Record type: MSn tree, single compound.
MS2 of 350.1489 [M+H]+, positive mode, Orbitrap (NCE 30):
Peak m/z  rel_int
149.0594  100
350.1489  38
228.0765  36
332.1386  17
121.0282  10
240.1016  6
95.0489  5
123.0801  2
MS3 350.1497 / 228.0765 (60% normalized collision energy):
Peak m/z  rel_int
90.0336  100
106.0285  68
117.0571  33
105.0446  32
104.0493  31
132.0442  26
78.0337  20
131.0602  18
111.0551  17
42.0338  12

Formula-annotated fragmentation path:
C20H20N3O3+, minus C8H10O gives C12H10N3O2+
Assigned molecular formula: C20H19N3O3
Write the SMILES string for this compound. CCOc1ccc(C(=O)Nc2ccc(Oc3ccc(C)nn3)cc2)cc1
